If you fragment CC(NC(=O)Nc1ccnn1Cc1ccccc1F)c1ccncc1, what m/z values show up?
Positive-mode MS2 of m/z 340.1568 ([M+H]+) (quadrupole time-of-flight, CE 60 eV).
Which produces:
mass=149.0715, height=703, label=C8H9N2O+ | mass=134.0483, height=836 | mass=121.0770, height=154 | mass=109.0454, height=999, label=C7H6F+ | mass=107.0735, height=332 | mass=106.0656, height=378, label=C7H8N+ | mass=106.0531, height=627 | mass=94.0650, height=49, label=C6H8N+ | mass=83.0293, height=101 | mass=79.0417, height=847
CCS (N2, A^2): 180.3
